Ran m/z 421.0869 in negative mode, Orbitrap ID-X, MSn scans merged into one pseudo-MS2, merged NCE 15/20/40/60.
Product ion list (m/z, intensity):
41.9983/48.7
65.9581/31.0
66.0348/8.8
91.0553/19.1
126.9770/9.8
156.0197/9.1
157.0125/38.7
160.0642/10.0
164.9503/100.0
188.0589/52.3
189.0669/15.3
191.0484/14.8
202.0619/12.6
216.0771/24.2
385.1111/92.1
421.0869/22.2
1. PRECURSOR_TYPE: [M+Cl]-
2. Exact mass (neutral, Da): 386.1190
3. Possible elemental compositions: C21H19FO6 (+2.4 ppm), C15H15FN10S (-2.8 ppm), C19H16F2N4O3 (-4.0 ppm); 70 CHNOPSFCl formulas within 5 ppm
4. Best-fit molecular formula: C19H16F2N4O3
5. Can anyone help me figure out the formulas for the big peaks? 385.1111 C19H15F2N4O3-; 216.0771 C11H10N3O2-; 41.9983 CNO-
6. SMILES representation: O=C(Cn1cc(-c2nc(C3CC3)no2)ccc1=O)NCc1ccc(F)cc1F
